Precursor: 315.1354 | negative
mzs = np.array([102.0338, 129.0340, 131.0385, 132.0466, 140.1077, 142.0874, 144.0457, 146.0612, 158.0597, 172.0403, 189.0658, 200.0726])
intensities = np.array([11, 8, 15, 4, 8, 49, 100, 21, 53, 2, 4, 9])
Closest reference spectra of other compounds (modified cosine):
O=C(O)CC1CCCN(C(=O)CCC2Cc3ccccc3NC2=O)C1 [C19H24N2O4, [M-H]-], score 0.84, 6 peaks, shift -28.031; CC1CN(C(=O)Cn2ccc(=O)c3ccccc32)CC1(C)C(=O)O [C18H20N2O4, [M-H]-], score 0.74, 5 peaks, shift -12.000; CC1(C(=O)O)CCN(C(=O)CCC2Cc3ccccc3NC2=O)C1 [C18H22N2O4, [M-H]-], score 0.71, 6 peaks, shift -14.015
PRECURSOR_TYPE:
[M-H]-
Determine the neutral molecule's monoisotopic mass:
316.1423
Molecular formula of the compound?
C17H20N2O4
What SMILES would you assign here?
C1CN(C(=O)CN2Cc3ccccc3C2=O)CCC1CC(=O)O
What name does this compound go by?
2-{1-[2-(1-oxo-2,3-dihydro-1H-isoindol-2-yl)acetyl]piperidin-4-yl}acetic acid
Instrument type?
Bruker timsTOF Pro 2
CE:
40 eV
Collision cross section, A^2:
182.2
